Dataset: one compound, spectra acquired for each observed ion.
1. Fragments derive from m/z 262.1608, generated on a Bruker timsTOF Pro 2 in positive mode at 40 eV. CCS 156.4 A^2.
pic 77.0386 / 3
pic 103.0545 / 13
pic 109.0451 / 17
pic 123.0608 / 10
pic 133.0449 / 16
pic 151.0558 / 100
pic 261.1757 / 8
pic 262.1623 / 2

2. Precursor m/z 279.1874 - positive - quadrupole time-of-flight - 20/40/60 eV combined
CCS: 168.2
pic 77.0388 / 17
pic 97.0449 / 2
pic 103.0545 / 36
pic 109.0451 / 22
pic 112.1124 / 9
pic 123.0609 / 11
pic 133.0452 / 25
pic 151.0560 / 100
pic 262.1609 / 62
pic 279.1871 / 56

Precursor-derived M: 278.1801 from 262.1608 as [M+H-NH3]+; 278.1801 from 279.1874 as [M+H]+.
Question: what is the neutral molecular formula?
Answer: C16H23FN2O
Question: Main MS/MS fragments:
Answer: from the [M+H]+ precursor, 262.1609 C16H21FNO+; 151.0560 C9H8FO+; 133.0452 C9H6F+; 109.0451 C7H6F+; 103.0545 C8H7+
Question: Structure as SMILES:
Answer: CCc1ccc(F)cc1C(=O)N1CCCCC1CCN
